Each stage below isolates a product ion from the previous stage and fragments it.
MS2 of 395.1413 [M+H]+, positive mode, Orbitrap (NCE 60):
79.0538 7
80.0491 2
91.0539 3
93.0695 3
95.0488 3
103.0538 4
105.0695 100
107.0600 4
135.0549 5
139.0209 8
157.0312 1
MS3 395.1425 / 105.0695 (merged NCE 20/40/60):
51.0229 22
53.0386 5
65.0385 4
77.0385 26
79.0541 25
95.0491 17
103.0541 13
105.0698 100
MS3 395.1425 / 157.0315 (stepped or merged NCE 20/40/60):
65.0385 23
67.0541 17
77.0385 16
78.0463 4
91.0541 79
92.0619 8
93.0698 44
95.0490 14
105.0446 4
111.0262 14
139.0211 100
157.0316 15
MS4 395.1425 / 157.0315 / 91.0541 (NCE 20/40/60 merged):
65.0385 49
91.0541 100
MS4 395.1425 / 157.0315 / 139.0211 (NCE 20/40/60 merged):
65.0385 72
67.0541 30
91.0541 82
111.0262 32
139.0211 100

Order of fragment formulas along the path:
C22H23N2O3S+, minus C14H14N2O3S gives C8H9+
C22H23N2O3S+, minus C15H14N2O gives C7H9O2S+, minus H2O2S gives C7H7+
C22H23N2O3S+, minus C15H14N2O gives C7H9O2S+, minus H2O gives C7H7OS+
Q: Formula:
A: C22H22N2O3S
Q: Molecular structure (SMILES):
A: Cc1ccc(COc2cccc(C=NNS(=O)(=O)c3ccc(C)cc3)c2)cc1
